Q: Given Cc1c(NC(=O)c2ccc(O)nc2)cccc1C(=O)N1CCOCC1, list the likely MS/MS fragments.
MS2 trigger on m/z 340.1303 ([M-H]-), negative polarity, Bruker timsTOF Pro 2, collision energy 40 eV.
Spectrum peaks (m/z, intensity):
94.0303 | 1000
106.0663 | 108
132.0456 | 50
150.0559 | 322
176.0354 | 34
184.0764 | 120
245.0925 | 69
297.1236 | 49
322.1199 | 142
340.1295 | 136
CCS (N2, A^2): 185.6
